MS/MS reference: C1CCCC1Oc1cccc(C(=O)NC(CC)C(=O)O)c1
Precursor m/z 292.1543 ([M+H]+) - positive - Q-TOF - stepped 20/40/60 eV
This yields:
189.0925 100
121.0296 59
93.0348 29
CCS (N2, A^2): 175.9
